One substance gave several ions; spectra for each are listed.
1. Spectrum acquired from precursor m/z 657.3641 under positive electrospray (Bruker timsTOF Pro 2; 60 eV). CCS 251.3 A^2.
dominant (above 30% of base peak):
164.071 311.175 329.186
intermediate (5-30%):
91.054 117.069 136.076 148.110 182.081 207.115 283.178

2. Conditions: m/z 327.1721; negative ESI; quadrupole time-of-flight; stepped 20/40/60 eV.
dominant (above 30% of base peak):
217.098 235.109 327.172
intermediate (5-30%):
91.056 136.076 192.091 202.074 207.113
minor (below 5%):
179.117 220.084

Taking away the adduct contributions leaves 328.1784 from 657.3641 as [2M+H]+; 328.1794 from 327.1721 as [M-H]-.
Question: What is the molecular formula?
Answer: C19H24N2O3
Question: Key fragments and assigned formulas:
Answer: from the [2M+H]+ precursor, 329.186 C19H25N2O3+; 311.175 C19H23N2O2+; 207.115 C11H15N2O2+; 164.071 C9H10NO2+; 117.069 C9H9+
Question: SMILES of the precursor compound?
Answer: CC(C)c1cc(C(=O)N(C)CC(O)Cc2ccccc2)cc(O)n1
